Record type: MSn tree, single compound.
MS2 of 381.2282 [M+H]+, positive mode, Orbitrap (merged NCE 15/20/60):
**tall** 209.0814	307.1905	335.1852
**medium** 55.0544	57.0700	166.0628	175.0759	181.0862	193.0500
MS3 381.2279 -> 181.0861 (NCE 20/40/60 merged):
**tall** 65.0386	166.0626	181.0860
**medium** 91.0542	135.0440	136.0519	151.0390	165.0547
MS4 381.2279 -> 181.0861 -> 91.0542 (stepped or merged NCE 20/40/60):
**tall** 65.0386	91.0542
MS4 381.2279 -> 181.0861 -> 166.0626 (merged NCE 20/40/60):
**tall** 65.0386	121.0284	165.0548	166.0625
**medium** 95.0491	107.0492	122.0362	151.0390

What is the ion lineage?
C21H33O6+ -(C11H20O3)-> C10H13O3+ -(C3H6O3)-> C7H7+
C21H33O6+ -(C11H20O3)-> C10H13O3+ -(CH3)-> C9H10O3+
- What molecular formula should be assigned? C21H32O6
- What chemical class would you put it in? Organic oxygen compounds > Organooxygen compounds > Carbonyl compounds
- SMILES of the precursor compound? CCCCCCCC(=O)c1cc(OC)c(OC)c(OC)c1CC(=O)OCC
- What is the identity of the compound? Ethyl 2-(2,3,4-trimethoxy-6-(1-octanoyl)phenyl)acetate
